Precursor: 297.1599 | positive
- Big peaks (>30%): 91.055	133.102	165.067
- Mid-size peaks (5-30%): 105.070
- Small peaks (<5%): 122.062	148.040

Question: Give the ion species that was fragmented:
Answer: [M+H]+
Question: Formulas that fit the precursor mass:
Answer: C18H20N2O2 (+0.5 ppm), C15H24ClF3 (+2.6 ppm), C12H22F2N2O4 (-7.2 ppm); 25 CHNOPSFCl formulas within 10 ppm
Question: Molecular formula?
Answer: C18H20N2O2
Question: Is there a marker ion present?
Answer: 91.055 = benzyl/tropylium
Question: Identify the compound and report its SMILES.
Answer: CC(C)C(NC(=O)c1ccc(C(N)=O)cc1)c1ccccc1
Question: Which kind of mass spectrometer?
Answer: Bruker timsTOF Pro 2
Question: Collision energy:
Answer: 20 eV
Question: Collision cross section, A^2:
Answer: 174.6
